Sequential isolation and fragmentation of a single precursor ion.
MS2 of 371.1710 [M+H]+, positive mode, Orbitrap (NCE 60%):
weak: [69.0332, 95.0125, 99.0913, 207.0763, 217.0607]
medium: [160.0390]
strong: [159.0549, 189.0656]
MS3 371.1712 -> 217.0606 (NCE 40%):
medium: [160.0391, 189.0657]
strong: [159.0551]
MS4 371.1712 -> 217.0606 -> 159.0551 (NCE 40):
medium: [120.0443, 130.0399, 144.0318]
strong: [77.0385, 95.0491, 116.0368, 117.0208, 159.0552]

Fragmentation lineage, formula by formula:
C19H23N4O4+ -(C8H14N2O)-> C11H9N2O3+ -(C2H2O2)-> C9H7N2O+
{"formula": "C19H22N4O4", "smiles": "COc1ccc2c(=O)n(CC(=O)N3CCN(C(=O)C4CC4)CC3)cnc2c1", "name": "3-[2-(4-cyclopropanecarbonylpiperazin-1-yl)-2-oxoethyl]-7-methoxy-3,4-dihydroquinazolin-4-one"}
